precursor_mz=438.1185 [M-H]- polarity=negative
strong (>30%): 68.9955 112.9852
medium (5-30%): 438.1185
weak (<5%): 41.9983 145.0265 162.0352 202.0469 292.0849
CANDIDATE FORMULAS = C18H21F4NO7 (+0.8 ppm), C12H23F2N3O12 (+1.8 ppm), C21H21ClF3N3O2 (-3.8 ppm), C15H29Cl2F2N3O3S (-3.9 ppm), C11H18F5N7O6 (+4.3 ppm); 120 CHNOPSFCl formulas within 5 ppm
FORMULA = C21H21ClF3N3O2
PRECURSOR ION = C21H20ClF3N3O2-
FRAGMENTS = 292.0849 C14H15ClN3O2-, 145.0265 C7H4F3-, 68.9955 CF3-
NAME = CCR2 antagonist 4
SMILES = O=C(CNC(=O)c1cccc(C(F)(F)F)c1)NC1CCN(Cc2ccc(Cl)cc2)C1
INSTRUMENT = Orbitrap ID-X, MSn scans merged into one pseudo-MS2
COLLISION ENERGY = merged NCE 20/30/40/60
